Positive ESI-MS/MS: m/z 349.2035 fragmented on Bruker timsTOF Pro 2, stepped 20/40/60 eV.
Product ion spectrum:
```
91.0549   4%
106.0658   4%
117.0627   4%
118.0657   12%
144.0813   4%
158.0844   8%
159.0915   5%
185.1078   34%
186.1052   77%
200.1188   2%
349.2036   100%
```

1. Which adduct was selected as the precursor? [M+H]+
2. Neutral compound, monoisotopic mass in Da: 348.1950
3. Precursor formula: C21H25N4O+
4. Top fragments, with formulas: 186.1052 C11H12N3+; 185.1078 C12H13N2+; 159.0915 C10H11N2+; 158.0844 C10H10N2+; 118.0657 C8H8N+; 106.0658 C7H8N+; 91.0549 C7H7+
5. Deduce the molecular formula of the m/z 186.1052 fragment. C11H12N3+
6. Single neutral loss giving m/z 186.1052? C10H13NO
7. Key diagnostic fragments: 91.0549 = benzyl/tropylium
8. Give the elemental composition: C21H24N4O
9. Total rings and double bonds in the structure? 12
10. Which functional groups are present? amide, secondary amine, benzene ring, imidazole
11. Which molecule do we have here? N-{4-[({1-[4-(2-methyl-1H-imidazol-1-yl)phenyl]ethyl}amino)methyl]phenyl}acetamide
12. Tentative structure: c1cc(C(C)NCc2ccc(NC(C)=O)cc2)ccc1-n1ccnc1C
